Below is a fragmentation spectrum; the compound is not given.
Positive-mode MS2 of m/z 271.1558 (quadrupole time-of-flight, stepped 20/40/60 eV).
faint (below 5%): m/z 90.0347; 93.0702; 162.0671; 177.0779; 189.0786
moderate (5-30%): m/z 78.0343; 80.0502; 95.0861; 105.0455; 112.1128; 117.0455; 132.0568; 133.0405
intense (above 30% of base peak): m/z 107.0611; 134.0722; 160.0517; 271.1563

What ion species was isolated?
[M+H]+
Elemental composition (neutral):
C15H18N4O
Structural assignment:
CC1CC1C1CC1NC(=O)Nc1cnn2ccccc12
Proper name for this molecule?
3-[(1RS,1'RS&,2SR,2'RS&)-2'-methyl-[1,1'-bi(cyclopropane)]-2-yl]-1-{pyrazolo[1,5-a]pyridin-3-yl}urea
